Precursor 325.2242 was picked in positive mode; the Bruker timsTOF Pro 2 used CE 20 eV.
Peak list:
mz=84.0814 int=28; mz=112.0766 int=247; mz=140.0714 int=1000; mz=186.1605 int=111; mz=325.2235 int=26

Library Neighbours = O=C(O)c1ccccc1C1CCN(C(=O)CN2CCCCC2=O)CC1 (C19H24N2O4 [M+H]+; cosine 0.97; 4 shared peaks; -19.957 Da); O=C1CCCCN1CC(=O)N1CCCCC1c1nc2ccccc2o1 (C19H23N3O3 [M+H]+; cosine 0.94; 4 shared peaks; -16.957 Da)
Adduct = [M+H]+
Candidate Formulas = C16H28N4O3 (+2.4 ppm), C14H30F2N4S (+3.1 ppm), C11H29ClN8O (+5.1 ppm), C15H32O7 (+6.5 ppm); 17 CHNOPSFCl formulas within 10 ppm
Formula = C16H28N4O3
Fragments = 186.1605 C9H20N3O+, 140.0714 C7H10NO2+, 112.0766 C6H10NO+
Diagnostic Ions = 84.0814 = tetrahydropyridinium (piperidine type)
Smiles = C1CCC(=O)N(CC(=O)N2CCN(C(=O)N(C)C)CC2(C)C)C1
